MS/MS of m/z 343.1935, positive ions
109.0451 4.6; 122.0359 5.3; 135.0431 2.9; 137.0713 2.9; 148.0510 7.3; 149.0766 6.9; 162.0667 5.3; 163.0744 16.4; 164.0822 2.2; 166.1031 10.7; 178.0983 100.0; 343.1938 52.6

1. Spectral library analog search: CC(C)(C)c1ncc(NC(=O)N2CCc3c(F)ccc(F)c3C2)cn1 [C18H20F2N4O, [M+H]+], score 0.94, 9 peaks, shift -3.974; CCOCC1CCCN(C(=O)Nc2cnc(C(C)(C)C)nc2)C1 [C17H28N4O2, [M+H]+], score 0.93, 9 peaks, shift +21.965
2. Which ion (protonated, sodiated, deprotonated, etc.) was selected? [M+H]+
3. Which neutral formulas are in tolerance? C21H27ClN2 (-0.2 ppm), C16H24F2N4O2 (-1.5 ppm), C19H23FN4O (+1.9 ppm), C9H24F2N10S (-3.5 ppm), C13H28ClFN4O3 (+8.3 ppm); 42 CHNOPSFCl formulas within 10 ppm
4. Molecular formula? C19H23FN4O
5. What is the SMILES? N(C(=O)N1CCCC1c1cccc(F)c1)c1cnc(C(C)(C)C)nc1
6. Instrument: Bruker timsTOF Pro 2
7. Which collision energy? stepped 20/40/60 eV
8. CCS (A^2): 187.0
